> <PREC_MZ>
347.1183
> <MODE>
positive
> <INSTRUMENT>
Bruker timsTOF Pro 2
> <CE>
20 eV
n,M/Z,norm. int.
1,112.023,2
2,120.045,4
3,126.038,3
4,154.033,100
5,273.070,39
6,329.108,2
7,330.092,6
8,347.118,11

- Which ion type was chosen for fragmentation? [M+H]+
- Formula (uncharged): C16H18N4O3S
- Can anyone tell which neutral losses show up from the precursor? H3N (ammonia) to 330.092
- Notes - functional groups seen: amide, benzene ring, thiazole
- Translate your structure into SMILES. n1c(CCC(=O)Nc2ccc(C(=O)NCC(N)=O)cc2)csc1C
- What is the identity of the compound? N-{4-[(carbamoylmethyl)carbamoyl]phenyl}-3-(2-methyl-1,3-thiazol-4-yl)propanamide
